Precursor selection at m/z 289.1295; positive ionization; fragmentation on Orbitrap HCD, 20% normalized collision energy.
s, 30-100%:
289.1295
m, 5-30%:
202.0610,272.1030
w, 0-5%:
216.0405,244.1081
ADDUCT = [M+H]+
CANDIDATE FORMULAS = C14H16N4O3 (-0.1 ppm), C10H21FO8 (+0.6 ppm), C14H24O2S2 (+1.6 ppm), C13H20O7 (+4.6 ppm); 15 CHNOPSFCl formulas within 5 ppm
FORMULA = C14H16N4O3
NEUTRAL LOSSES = H3N (ammonia) to 272.1030
SMILES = CC(C)(CNc1ccnc2c([N+](=O)[O-])cccc12)C(N)=O
